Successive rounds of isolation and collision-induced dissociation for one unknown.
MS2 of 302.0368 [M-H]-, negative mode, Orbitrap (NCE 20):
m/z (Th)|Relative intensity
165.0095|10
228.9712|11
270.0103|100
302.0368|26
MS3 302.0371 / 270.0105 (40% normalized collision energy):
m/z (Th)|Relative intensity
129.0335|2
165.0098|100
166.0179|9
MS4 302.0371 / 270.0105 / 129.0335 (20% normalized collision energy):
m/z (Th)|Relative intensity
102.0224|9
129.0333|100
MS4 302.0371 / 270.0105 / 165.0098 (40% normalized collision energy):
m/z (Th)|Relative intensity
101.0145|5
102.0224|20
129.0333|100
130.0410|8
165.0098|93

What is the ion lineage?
C11H13ClN3O3S-, minus CH4O gives C10H9ClN3O2S-, minus C3H6ClO2S gives C7H3N3-
1. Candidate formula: C11H14ClN3O3S
2. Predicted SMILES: COC(C)CS(=O)(=O)Nc1cc(Cl)cc2cn[nH]c12
3. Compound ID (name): N-(5-chloro-1H-indazol-7-yl)-2-methoxypropane-1-sulfonamide
